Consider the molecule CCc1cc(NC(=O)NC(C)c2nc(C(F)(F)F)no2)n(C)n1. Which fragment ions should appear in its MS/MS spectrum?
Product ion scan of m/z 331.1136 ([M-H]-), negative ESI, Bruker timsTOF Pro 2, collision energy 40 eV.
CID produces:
[124.0882 (1.00)[C6H10N3-] 109.0645 (0.37) 111.0188 (0.27)[C2H2F3N2-] 85.0403 (0.15)[C3H5N2O-] 163.0126 (0.10)[C5H2F3N2O-] 110.0356 (0.08)[C4H4N3O-] 180.0390 (0.07)[C5H5F3N3O-] 122.0720 (0.04)[C6H8N3-] 164.0208 (0.04)]
Ion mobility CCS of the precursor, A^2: 176.9
